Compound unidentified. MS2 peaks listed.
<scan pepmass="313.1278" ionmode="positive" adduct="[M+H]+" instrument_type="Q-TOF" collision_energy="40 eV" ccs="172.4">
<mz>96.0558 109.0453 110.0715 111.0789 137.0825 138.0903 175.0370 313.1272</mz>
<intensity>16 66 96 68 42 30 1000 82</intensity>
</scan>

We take [M+H]+, so the intact neutral weighs 313.1278 - 1.0073 = 312.1205 Da.
Formula: C14H15F3N4O, +2.3 ppm, RDBE 8 (one of 42 candidates at 10 ppm).
Interpretation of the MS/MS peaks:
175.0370 C8H6F3O+, loss of C6H10N4
137.0825 C6H9N4+, loss of C8H7F3O
110.0715 C5H8N3+, loss of C9H8F3NO
Our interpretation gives 3-methyl-7-{[4-(trifluoromethoxy)phenyl]methyl}-5H,6H,7H,8H-[1,2,4]triazolo[4,3-a]pyrazine (C14H15F3N4O): n12c(C)nnc1CN(Cc1ccc(OC(F)(F)F)cc1)CC2
